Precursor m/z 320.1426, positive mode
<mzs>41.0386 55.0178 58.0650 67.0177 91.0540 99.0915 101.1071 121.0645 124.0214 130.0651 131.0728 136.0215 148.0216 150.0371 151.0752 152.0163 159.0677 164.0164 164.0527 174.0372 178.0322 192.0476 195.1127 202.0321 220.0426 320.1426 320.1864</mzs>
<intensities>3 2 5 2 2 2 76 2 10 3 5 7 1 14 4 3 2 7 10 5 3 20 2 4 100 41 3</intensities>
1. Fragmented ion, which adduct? [M+H]+
2. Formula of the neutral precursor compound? C16H21N3O2S
3. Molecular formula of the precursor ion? C16H22N3O2S+
4. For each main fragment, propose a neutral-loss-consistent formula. 220.0426 C11H10NO2S+, 192.0476 C10H10NOS+, 101.1071 C5H13N2+
5. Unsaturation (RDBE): 8
6. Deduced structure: CN1CCN(C(=O)CC2CSc3ccccc3NC2=O)CC1
7. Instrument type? Orbitrap ID-X
8. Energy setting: stepped or merged NCE 20/30/60
